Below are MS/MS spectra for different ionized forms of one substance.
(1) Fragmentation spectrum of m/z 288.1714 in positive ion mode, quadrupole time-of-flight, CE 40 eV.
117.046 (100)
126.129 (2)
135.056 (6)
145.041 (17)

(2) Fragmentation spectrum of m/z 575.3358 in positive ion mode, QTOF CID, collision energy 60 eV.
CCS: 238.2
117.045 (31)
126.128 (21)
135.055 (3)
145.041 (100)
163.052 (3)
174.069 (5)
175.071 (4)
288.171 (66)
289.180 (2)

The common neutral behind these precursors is 287.1641 from 288.1714 as [M+H]+; 287.1643 from 575.3358 as [2M+H]+.
{"formula": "C16H21N3O2", "fragments": "from the [2M+H]+ precursor, 288.171 C16H22N3O2+, 145.041 C8H5N2O+, 126.128 C8H16N+, 117.045 C7H5N2+", "smiles": "C1CN(C(=O)c2ccc3cc[nH]c3n2)CCC1(CC)CO", "name": "(4-ethyl-1-{1H-pyrrolo[2,3-b]pyridine-6-carbonyl}piperidin-4-yl)methanol"}
